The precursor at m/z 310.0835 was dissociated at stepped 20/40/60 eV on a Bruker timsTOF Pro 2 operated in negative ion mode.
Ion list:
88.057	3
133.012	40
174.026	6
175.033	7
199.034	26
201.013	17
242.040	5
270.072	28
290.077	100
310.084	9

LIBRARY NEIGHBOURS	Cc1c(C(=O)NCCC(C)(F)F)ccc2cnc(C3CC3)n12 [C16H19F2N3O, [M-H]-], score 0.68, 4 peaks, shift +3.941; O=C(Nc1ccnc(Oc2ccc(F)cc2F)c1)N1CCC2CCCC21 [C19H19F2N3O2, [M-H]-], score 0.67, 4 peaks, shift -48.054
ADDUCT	[M-H]-
CANDIDATE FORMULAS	C14H15F2N3OS (+1.2 ppm), C8H18Cl2F3N5 (+5.3 ppm), C8H18ClN7O2S (-7.5 ppm); 51 CHNOPSFCl formulas within 10 ppm
FORMULA	C14H15F2N3OS
FRAGMENTS	290.077 C14H13FN3OS-, 270.072 C14H12N3OS-, 242.040 C12H8N3OS-, 201.013 C10H5N2OS-, 175.033 C9H7N2S-, 174.026 C9H6N2S-
SMILES	CCN(CC(F)F)C(=O)Nc1ncc(-c2ccccc2)s1
